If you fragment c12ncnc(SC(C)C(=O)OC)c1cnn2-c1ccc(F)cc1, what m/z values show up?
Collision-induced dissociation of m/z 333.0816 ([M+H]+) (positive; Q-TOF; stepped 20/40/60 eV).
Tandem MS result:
95.0298 (3, C6H4F+), 134.0408 (11), 159.0364 (13), 161.0516 (4), 186.0473 (23), 188.0628 (4), 203.0083 (13), 213.0586 (11, C11H6FN4+), 215.0740 (4, C11H8FN4+), 220.0347 (6), 245.0299 (4, C11H6FN4S+), 246.0485 (11), 247.0462 (12, C11H8FN4S+), 273.0616 (100, C13H10FN4S+), 301.0566 (59, C14H10FN4OS+), 333.0823 (65, C15H14FN4O2S+)
